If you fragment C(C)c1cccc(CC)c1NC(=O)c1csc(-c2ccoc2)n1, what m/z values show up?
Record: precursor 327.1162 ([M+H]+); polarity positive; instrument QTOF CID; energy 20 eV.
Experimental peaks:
152.0174/7 = C7H6NOS+
158.0974/4 = C11H12N+
177.9965/100 = C8H4NO2S+
196.0074/8
309.1066/7 = C18H17N2OS+
327.1164/75 = C18H19N2O2S+
